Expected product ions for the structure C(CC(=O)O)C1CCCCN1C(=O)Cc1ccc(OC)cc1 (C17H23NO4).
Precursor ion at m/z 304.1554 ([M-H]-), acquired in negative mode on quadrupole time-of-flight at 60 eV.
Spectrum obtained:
strong (>30%): 156.104 [C8H14NO2-] 138.091 [C8H12NO-] 110.097 [C7H12N-]
CCS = 183.6
